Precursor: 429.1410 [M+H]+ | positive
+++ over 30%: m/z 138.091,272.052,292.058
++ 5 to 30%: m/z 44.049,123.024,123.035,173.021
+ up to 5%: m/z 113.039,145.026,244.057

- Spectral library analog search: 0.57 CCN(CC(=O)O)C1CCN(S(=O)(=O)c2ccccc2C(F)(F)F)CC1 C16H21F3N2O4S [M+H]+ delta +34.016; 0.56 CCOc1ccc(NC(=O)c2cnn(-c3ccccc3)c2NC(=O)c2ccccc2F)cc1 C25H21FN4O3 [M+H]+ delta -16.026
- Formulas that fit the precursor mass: C16H30ClF4O2PS (+2.0 ppm), C23H19F3N2O3 (-2.5 ppm), C18H25N2O8P (-2.6 ppm), C14H21F4N6O3P (-2.7 ppm), C18H17FN8O4 (-4.6 ppm); 122 CHNOPSFCl formulas within 5 ppm
- Suggest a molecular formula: C23H19F3N2O3
- Deduced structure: O=C(NCCOc1ccccc1)c1ccccc1NC(=O)c1ccccc1C(F)(F)F
- Which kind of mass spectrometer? Orbitrap ID-X
- Energy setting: merged NCE 15/20/60
